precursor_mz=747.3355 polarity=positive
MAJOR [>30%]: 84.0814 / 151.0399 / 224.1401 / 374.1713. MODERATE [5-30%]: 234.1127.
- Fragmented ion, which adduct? [2M+H]+
- Neutral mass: 373.1638
- Based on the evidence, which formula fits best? C19H23N3O5
- Assign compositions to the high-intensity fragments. 374.1713 C19H24N3O5+; 234.1127 C13H16NO3+; 224.1401 C11H18N3O2+; 151.0399 C8H7O3+; 84.0814 C5H10N+
- How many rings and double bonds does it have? 10
- Canonical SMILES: COc1ccc(C(=O)N2CCCCC2c2nnc(C3CCCO3)o2)c(O)c1
- Instrument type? Bruker timsTOF Pro 2
- Energy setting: 40 eV
- CCS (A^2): 266.9
